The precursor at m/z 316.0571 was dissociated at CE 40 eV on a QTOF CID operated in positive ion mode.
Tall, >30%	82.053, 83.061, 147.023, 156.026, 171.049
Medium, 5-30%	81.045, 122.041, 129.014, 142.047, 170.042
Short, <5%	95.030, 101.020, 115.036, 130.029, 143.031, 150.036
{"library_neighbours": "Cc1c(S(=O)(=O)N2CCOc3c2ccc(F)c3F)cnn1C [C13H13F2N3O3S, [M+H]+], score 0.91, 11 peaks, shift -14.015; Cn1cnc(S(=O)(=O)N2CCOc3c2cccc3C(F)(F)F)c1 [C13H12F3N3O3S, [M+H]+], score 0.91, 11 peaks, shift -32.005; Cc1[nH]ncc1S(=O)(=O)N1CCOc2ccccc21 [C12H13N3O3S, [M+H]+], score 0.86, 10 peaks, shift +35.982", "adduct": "[M+H]+", "candidate_formulas": "C12H11F2N3O3S (+2.9 ppm), C11H13ClF3NO4 (+4.1 ppm), C9H15FNO8P (-6.7 ppm), C7H15ClF4N3O2P (-9.0 ppm); 71 CHNOPSFCl formulas within 10 ppm", "formula": "C12H11F2N3O3S", "fragments": "156.026 C7H4F2NO+, 83.061 C4H7N2+, 82.053 C4H6N2+", "rdbe": "8", "smiles": "Cc1[nH]ncc1S(=O)(=O)N1CCOc2cc(F)c(F)cc21", "name": "6,7-difluoro-4-[(5-methyl-1H-pyrazol-4-yl)sulfonyl]-3,4-dihydro-2H-1,4-benzoxazine"}
